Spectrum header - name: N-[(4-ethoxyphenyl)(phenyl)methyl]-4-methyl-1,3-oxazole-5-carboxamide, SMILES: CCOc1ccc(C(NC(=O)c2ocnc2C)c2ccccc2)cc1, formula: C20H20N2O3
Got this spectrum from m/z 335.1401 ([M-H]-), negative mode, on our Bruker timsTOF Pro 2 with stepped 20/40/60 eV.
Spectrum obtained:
82.030 [58%] "C4H4NO-"
102.035 [31%] "C7H4N-"
118.030 [18%]
146.061 [11%] "C9H8NO-"
223.064 [57%] "C14H9NO2-"
224.108 [6%] "C15H14NO-"
252.103 [46%] "C16H14NO2-"
335.140 [100%] "C20H19N2O3-"
Ion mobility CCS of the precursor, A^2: 191.4
